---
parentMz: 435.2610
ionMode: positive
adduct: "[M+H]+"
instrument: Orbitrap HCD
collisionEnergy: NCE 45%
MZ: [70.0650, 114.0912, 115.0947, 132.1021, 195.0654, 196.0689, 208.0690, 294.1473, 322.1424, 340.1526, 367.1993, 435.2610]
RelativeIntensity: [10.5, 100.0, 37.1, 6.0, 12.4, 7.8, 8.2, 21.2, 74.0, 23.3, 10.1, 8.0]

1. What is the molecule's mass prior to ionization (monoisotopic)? 434.2543
2. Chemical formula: C23H30N8O
3. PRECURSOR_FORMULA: C23H31N8O+
4. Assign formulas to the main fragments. 367.1993 C18H23N8O+, 195.0654 C11H7N4+, 70.0650 C4H8N+
